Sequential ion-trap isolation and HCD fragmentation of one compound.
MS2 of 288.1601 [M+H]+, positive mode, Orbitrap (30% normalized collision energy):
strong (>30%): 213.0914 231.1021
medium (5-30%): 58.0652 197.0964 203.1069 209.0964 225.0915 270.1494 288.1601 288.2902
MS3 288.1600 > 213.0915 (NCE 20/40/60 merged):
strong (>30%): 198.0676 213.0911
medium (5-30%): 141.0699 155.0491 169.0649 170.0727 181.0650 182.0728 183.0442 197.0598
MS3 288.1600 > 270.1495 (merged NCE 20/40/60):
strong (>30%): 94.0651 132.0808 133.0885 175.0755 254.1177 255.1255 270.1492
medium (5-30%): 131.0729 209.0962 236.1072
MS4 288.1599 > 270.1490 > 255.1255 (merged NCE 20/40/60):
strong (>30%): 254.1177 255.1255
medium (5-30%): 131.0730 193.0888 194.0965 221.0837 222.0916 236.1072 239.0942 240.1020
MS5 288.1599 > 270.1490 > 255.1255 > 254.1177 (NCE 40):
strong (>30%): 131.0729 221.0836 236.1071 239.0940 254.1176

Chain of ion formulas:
C17H22NO3+ -(C3H9NO)-> C14H13O2+
C17H22NO3+ -(H2O)-> C17H20NO2+ -(CH3)-> C16H17NO2+ -(H)-> C16H16NO2+
1. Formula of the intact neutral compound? C17H21NO3
2. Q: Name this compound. galanthamine
3. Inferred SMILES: COc1ccc2c3c1OC1CC(O)C=CC31CCN(C)C2
